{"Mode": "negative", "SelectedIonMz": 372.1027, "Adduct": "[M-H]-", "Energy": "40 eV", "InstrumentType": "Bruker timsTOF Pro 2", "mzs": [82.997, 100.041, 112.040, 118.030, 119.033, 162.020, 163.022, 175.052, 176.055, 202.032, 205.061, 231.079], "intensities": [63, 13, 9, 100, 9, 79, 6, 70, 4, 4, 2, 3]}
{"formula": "C18H19N3O4S", "smiles": "CNC(=O)C1CN(C(=O)c2cccc(NC(=O)c3cccs3)c2)CCO1"}
